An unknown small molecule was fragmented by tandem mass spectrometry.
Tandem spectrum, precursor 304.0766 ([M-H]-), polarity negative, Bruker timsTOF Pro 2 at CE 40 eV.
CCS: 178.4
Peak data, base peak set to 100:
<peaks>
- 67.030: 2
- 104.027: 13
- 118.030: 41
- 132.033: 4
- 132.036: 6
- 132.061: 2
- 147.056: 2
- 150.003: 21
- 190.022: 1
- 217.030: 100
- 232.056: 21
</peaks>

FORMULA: C14H15N3O3S
SMILES: COc1ccc(-c2nnc(N3CCCC3C(=O)O)s2)cc1
